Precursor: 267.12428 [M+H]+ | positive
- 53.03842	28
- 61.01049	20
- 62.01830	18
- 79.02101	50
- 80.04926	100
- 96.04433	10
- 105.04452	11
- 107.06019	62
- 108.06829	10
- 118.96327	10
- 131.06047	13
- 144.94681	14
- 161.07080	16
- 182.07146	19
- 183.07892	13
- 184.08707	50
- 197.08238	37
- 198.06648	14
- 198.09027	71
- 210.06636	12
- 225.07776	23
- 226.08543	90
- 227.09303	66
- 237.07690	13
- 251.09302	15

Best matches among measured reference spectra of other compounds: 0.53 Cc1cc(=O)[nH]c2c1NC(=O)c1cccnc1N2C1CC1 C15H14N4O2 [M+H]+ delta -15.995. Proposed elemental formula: C15H14N4O. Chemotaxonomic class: Organonitrogen compounds / Amines. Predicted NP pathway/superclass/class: Alkaloids / Nicotinic acid alkaloids / Pyridine alkaloids. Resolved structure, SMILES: c1cnc2c(c1C)NC(=O)c1cccnc1N2C1CC1. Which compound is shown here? 2-cyclopropyl-7-methyl-2,4,9,15-tetrazatricyclo[9.4.0.03,8]pentadeca-1(15),3(8),4,6,9,11,13-heptaen-10-ol. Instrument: Orbitrap ID-X. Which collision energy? NCE 60%.
